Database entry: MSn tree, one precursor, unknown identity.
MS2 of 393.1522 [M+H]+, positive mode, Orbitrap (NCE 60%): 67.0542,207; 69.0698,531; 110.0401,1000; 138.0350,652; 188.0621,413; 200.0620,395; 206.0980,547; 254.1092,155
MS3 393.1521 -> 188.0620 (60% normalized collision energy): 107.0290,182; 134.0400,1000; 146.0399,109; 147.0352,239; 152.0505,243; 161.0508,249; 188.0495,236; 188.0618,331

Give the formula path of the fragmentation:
C22H19F2N4O+ -(C12H12FNO)-> C10H7FN3+
Formula: C22H18F2N4O. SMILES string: c1cc(F)ccc1NC(=O)C1CCN(c2c(C#N)cnc3ccc(F)cc23)CC1. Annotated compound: 1-(3-cyano-6-fluoroquinolin-4-yl)-N-(4-fluorophenyl)piperidine-4-carboxamide.
